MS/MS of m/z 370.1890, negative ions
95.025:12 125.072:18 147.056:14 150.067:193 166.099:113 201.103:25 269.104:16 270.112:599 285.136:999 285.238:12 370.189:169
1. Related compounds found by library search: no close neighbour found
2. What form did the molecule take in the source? [M-H]-
3. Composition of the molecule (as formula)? C19H25N5O3
4. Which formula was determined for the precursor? C19H24N5O3-
5. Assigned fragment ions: 285.136 C15H17N4O2-, 166.099 C8H12N3O-, 150.067 C7H8N3O-
6. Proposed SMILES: N(C(=O)NC(C)C)c1ccc(C(=O)N2CCC(c3nc(C)no3)CC2)cc1
7. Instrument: Bruker timsTOF Pro 2
8. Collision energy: 20/40/60 eV combined
9. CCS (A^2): 208.1
